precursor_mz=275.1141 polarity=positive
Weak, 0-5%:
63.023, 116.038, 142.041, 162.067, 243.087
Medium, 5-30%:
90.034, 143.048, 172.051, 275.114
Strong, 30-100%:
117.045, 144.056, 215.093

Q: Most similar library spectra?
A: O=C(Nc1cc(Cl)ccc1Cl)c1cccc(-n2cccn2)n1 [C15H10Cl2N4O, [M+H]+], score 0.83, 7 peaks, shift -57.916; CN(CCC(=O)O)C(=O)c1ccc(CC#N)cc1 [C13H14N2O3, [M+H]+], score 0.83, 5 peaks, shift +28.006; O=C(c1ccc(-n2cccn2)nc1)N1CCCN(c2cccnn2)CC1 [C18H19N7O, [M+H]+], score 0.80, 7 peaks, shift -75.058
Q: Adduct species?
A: [M+H]+
Q: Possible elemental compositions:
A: C13H14N4O3 (+0.9 ppm), C10H18ClF3N2O (+3.1 ppm), C10H15FN4O4 (-3.3 ppm); 27 CHNOPSFCl formulas within 10 ppm
Q: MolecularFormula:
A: C13H14N4O3
Q: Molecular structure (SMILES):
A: COC(=O)CN(C)C(=O)c1cccc(-n2cccn2)n1
Q: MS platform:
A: Bruker timsTOF Pro 2
Q: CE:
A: 20/40/60 eV combined
Q: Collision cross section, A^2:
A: 156.9
